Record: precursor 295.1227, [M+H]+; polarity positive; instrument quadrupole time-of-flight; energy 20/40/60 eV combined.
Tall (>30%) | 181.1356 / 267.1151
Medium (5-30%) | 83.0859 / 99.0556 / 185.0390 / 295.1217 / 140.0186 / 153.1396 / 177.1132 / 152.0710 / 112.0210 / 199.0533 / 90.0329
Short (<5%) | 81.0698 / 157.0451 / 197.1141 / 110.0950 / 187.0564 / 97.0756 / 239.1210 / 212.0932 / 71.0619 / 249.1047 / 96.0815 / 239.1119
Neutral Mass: 294.1150
Precursor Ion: C13H19N4O2S+
Fragments: 153.1396 C9H17N2+; 152.0710 C8H10NO2+; 99.0556 C4H7N2O+; 90.0329 C6H4N+; 83.0859 C6H11+
Formula: C13H18N4O2S
Rdbe: 7
Groups: amide; lactam; piperazine
Smiles: O=C1CN(C(=O)c2cnns2)CCN1CC1CCCC1
